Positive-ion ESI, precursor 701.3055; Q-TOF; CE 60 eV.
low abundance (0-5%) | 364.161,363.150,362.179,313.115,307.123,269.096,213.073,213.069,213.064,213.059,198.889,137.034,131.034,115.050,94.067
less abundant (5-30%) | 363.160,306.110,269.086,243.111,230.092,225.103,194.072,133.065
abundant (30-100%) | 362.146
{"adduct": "[2M+Na]+", "precursor_ion": "C38H42N6NaO6+", "formula": "C19H21N3O3", "smiles": "O=C(CCNC(=O)NC1c2ccccc2CC1O)Nc1ccccc1"}
